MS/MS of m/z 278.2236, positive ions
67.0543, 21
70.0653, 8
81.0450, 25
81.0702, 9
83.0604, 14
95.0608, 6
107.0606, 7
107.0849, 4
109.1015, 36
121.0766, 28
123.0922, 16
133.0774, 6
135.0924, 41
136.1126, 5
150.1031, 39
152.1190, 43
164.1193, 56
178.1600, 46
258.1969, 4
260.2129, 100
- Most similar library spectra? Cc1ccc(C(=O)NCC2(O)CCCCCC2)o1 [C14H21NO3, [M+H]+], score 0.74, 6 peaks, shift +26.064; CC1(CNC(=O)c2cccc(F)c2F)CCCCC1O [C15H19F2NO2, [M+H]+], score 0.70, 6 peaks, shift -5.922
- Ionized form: [M+H]+
- Neutral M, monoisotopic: 277.2154
- Which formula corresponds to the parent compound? C16H27N3O
- Fragment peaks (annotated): 260.2129 C16H26N3+, 178.1600 C12H20N+, 164.1193 C9H14N3+, 152.1190 C8H14N3+, 135.0924 C8H11N2+
- In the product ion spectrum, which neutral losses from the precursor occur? H2O (water) to 260.2129
- Inferred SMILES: CC1CCC(O)(CN2CCCC(c3ccn[nH]3)C2)CC1
- Instrument: Bruker timsTOF Pro 2
- Collision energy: 40 eV
- Collision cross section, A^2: 169.5
